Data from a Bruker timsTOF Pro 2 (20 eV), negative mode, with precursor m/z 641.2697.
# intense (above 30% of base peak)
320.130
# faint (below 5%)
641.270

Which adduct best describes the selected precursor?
[2M-H]-
Neutral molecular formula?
C17H20FNO4
